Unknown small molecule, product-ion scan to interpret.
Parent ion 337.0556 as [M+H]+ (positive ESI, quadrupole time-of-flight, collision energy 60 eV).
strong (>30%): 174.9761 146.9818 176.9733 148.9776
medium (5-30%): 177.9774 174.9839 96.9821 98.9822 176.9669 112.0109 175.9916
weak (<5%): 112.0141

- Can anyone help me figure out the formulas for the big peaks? 174.9761 C7H2ClF2O+, 146.9818 C6H2ClF2+, 112.0109 C6H2F2+
- For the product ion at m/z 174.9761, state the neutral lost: C9H10N2O
- Which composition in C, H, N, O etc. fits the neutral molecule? C16H11ClF2N2O2
- IHD? 11
- Annotated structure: NC(=O)C1Cc2ccccc2N1C(=O)c1ccc(F)c(Cl)c1F
